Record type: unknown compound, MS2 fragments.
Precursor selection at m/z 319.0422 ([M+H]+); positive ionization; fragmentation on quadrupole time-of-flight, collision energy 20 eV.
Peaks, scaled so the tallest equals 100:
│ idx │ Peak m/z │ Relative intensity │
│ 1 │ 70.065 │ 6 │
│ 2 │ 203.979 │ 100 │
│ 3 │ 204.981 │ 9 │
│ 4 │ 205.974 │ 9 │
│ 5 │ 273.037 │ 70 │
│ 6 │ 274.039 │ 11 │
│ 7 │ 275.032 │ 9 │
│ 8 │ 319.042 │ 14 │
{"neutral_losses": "CH2O2 (formic acid (or H2O + CO)) to 273.037", "diagnostic_ions": "70.065 = pyrrolinium (proline/pyrrolidine immonium)", "formula": "C11H14N2O5S2", "smiles": "CNS(=O)(=O)c1csc(C(=O)N2CCCC2C(=O)O)c1", "name": "(2R)-1-[4-(methylsulfamoyl)thiophene-2-carbonyl]pyrrolidine-2-carboxylic acid"}
